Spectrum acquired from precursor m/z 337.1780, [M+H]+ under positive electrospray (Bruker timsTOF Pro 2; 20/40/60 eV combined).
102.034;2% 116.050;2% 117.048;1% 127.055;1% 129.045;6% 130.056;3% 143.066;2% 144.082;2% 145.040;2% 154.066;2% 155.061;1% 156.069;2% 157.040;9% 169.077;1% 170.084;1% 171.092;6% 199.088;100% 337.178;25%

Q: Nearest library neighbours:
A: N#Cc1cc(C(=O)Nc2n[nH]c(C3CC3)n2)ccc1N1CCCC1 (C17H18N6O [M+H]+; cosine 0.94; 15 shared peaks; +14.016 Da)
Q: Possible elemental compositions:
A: C12H25ClF4N4 (+1.0 ppm), C20H23F3O (+1.9 ppm), C18H20N6O (+2.6 ppm), C14H25F5O3 (-4.9 ppm), C23H22F2 (+5.3 ppm); 39 CHNOPSFCl formulas within 10 ppm
Q: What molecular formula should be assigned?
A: C18H20N6O
Q: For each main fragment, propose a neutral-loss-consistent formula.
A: 199.088 C12H11N2O+, 171.092 C11H11N2+, 157.040 C9H5N2O+, 129.045 C8H5N2+
Q: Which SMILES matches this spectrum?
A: Cn1c(NC(=O)c2ccc(N3CCCC3)c(C#N)c2)nnc1C1CC1
